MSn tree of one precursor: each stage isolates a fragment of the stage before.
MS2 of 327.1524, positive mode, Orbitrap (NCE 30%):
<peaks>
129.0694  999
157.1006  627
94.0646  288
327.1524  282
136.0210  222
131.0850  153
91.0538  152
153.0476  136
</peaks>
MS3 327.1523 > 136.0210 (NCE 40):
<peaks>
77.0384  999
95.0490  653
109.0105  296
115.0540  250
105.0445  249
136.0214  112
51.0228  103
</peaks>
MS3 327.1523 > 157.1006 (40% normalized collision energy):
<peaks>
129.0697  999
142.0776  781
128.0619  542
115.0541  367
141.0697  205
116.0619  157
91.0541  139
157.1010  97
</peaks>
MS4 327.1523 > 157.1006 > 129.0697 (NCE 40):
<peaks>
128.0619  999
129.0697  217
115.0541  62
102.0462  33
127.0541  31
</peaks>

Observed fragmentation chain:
C19H23N2OS+ -(C12H17NO)-> C7H6NS+
C19H23N2OS+ -(C7H10N2OS)-> C12H13+ -(C2H4)-> C10H9+
{"adduct": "[M+H]+", "formula": "C19H22N2OS", "smiles": "S=C(NCC1(c2ccccc2)CCOCC1)Nc1ccccc1", "name": "1-phenyl-3-[(4-phenyloxan-4-yl)methyl]thiourea"}
